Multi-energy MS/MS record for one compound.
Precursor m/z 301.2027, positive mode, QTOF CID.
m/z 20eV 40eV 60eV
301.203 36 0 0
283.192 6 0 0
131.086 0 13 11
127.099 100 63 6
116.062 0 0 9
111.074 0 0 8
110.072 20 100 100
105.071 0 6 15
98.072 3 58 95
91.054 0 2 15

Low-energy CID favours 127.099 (C5H11N4+), whereas high-energy CID favours 110.072 (C5H8N3+).
- Give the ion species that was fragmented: [M+H]+
- Peak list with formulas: 131.086 C10H11+, 127.099 C5H11N4+, 110.072 C5H8N3+, 105.071 C8H9+, 98.072 C4H8N3+, 91.054 C7H7+
- What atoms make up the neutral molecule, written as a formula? C17H24N4O
- Output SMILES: Cc1ccc(CCCCC(=O)NCCc2nncn2C)cc1
